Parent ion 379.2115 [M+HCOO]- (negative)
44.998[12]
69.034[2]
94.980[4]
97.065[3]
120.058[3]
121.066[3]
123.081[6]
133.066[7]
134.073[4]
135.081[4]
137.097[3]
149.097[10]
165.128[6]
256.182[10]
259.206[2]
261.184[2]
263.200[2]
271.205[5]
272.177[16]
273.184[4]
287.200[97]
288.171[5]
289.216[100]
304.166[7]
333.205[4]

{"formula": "C20H30O4", "smiles": "CC1C2=CC(=O)OC2(O)CC2C1CCC1C(C)(C)CCC(O)C21C", "instrument": "Orbitrap ID-X", "collision_energy": "NCE 60"}
